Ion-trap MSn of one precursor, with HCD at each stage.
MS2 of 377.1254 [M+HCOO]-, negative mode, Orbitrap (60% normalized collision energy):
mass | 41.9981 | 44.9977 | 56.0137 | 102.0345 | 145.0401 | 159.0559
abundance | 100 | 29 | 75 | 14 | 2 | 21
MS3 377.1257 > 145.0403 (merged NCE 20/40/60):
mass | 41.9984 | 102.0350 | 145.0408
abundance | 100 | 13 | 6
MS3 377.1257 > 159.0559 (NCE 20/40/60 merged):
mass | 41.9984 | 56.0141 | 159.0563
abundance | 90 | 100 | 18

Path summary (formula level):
C20H17N4O4- -(C12H12N2O3)-> C8H5N2O-
C20H17N4O4- -(C11H10N2O3)-> C9H7N2O-
- What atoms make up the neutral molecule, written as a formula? C19H16N4O2
- Annotated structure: CC(Cc1nc(-c2ccccc2)no1)NC(=O)c1cccc(C#N)c1
